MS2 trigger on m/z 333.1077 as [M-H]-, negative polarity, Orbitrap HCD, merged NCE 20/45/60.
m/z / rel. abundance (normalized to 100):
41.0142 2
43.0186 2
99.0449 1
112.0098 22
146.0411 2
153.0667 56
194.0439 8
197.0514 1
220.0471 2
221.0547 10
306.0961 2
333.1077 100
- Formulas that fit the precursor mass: C17H19FN2O2S (-0.5 ppm), C17H16F6 (-1.9 ppm), C19H23ClOS (-2.5 ppm), C12H22F4N2S2 (-3.2 ppm), C11H25Cl2FN4S (-3.4 ppm); 36 CHNOPSFCl formulas within 5 ppm
- Which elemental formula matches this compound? C17H19FN2O2S
- Fragment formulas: 221.0547 C11H10FN2S-, 194.0439 C10H9FNS-, 112.0098 C4H4N2S-
- Unsaturation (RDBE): 9
- Can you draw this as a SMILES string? Cc1nc(NC(=O)C2CCCOC2)sc1Cc1ccc(F)cc1
